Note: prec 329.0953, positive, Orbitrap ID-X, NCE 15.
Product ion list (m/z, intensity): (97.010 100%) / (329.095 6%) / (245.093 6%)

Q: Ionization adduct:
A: [M+H]+
Q: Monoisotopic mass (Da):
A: 328.0882
Q: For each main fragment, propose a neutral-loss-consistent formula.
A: 245.093 C13H13N2O3+, 97.010 C5H5S+
Q: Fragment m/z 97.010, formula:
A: C5H5S+
Q: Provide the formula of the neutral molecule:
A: C17H16N2O3S
Q: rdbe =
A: 11
Q: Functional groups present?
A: amide; methoxy; benzene ring; thiophene
Q: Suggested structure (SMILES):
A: COc1ccc(-c2cc(CC(=O)NCc3cccs3)no2)cc1
